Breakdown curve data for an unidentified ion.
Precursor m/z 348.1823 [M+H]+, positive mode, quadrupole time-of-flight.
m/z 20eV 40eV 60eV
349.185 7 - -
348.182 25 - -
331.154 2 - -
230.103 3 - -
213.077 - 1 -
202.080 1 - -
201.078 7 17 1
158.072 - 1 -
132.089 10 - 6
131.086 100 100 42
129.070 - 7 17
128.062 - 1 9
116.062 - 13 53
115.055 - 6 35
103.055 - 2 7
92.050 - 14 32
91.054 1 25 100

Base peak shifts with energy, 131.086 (C10H11+) first, then 91.054 (C7H7+) at the top of the ramp.
Q: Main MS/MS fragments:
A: 201.078 C10H9N4O+; 131.086 C10H11+; 129.070 C10H9+; 116.062 C9H8+; 115.055 C9H7+; 92.050 C6H6N+; 91.054 C7H7+
Q: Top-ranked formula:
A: C20H21N5O
Q: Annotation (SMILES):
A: O=C(NCc1ccc(C2CC2)cc1)Nc1cnn(Cc2ccccn2)c1
Q: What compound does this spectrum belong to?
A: 1-[(4-cyclopropylphenyl)methyl]-3-{1-[(pyridin-2-yl)methyl]-1H-pyrazol-4-yl}urea
